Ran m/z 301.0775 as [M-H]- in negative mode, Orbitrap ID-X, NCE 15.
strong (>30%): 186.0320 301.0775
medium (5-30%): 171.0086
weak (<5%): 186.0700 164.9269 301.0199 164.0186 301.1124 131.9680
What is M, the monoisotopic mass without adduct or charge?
302.0856
Which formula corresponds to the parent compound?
C13H19ClN2O2S
Key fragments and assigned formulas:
186.0320 C8H9ClNO2-, 171.0086 C7H6ClNO2-
Structure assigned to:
1-(4-chloro-2,5-dimethoxyphenyl)-3-(2-methylpropyl)thiourea
Structure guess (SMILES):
COc1cc(NC(=S)NCC(C)C)c(OC)cc1Cl
